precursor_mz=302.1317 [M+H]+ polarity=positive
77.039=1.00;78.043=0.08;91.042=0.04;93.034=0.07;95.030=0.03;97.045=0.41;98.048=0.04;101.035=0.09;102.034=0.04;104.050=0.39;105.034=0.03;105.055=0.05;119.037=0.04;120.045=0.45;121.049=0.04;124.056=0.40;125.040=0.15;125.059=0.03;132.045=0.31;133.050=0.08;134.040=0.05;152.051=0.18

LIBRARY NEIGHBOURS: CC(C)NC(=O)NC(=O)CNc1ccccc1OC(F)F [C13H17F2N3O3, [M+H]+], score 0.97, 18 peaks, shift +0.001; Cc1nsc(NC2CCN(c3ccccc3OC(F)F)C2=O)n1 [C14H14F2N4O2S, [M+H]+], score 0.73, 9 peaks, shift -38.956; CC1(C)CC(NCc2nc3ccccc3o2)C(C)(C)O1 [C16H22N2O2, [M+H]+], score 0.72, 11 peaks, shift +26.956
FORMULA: C13H17F2N3O3
PRECURSOR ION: C13H18F2N3O3+
DIAGNOSTIC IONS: 77.039 = phenyl
GROUPS: amide, imide, aniline nitrogen, urea, benzene ring
SMILES: CCCNC(=O)NC(=O)CNc1ccccc1OC(F)F
NAME: 1-(2-{[2-(difluoromethoxy)phenyl]amino}acetyl)-3-propylurea
INSTRUMENT: Bruker timsTOF Pro 2
COLLISION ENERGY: 60 eV
CCS: 169.1
